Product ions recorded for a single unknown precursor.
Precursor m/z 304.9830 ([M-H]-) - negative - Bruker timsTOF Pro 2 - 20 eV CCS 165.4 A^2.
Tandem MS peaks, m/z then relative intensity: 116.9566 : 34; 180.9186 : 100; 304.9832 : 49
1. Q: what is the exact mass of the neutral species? 305.9900
2. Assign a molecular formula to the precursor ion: C10H10ClN2O3S2-
3. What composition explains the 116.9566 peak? C4H2ClS-
4. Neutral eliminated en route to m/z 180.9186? C6H8N2O
5. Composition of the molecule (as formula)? C10H11ClN2O3S2
6. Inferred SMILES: CC(C)c1cc(NS(=O)(=O)c2ccc(Cl)s2)no1
